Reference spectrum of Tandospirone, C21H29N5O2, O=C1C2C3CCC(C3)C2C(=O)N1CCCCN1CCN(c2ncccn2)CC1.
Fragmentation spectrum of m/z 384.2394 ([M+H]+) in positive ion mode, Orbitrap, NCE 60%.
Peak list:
Masse 79.0540 Int. 48
Masse 80.0493 Int. 45
Masse 95.0603 Int. 50
Masse 120.0807 Int. 46
Masse 122.0711 Int. 1000
Masse 148.0869 Int. 158
Masse 150.0910 Int. 32
Masse 150.1027 Int. 76
Masse 166.0862 Int. 267
Masse 178.0863 Int. 230
Masse 196.0968 Int. 71
Masse 220.1333 Int. 85
